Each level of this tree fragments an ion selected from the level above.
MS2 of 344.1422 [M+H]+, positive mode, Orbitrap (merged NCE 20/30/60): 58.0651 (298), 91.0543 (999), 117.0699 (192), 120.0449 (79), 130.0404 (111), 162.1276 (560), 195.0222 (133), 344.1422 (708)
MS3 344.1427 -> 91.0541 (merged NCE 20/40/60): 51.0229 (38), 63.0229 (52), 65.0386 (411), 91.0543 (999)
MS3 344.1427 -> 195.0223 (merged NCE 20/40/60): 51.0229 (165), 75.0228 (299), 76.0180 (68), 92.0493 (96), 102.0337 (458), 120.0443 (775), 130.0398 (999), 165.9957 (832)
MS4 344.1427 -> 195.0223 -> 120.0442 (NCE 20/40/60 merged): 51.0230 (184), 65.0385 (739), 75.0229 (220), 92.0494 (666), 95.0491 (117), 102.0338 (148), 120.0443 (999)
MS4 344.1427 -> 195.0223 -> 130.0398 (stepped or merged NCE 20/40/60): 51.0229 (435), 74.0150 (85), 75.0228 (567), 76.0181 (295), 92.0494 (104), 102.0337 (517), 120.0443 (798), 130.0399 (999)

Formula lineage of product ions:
C18H22N3O2S+ -(C11H15N3O2S)-> C7H7+
C18H22N3O2S+ -(C10H15N)-> C8H7N2O2S+
- Which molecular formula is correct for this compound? C18H21N3O2S
- Which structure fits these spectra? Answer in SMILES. CN(C)CC(Cc1ccccc1)NS(=O)(=O)c1ccc(C#N)cc1
